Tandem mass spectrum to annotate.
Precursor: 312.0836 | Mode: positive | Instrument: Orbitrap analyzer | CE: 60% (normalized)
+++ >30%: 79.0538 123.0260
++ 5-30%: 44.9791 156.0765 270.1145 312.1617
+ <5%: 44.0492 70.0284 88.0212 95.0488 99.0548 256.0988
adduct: [M+H]+
formula: C13H17N3O2S2
smiles: O=C1NCCN1C(=O)N1CCSC(c2cccs2)CC1
